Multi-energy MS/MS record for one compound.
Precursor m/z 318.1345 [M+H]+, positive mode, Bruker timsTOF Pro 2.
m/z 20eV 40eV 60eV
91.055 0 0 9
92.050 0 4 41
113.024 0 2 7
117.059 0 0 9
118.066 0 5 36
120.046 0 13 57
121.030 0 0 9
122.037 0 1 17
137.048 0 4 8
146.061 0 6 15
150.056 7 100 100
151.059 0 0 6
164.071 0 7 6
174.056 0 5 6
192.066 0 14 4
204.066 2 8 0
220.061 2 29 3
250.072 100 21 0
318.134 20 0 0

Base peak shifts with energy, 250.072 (C12H12NO5+) first, then 150.056 (C8H8NO2+) at the top of the ramp.
{"fragments": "250.072 C12H12NO5+, 220.061 C11H10NO4+, 192.066 C10H10NO3+, 150.056 C8H8NO2+, 146.061 C9H8NO+, 122.037 C7H6O2+, 120.046 C7H6NO+, 118.066 C8H8N+", "formula": "C17H19NO5", "name": "cyclopentyl 1-(1,3-dioxaindan-5-yl)-5-oxopyrrolidine-3-carboxylate", "smiles": "C1CCCC1OC(=O)C1CC(=O)N(c2ccc3c(c2)OCO3)C1"}
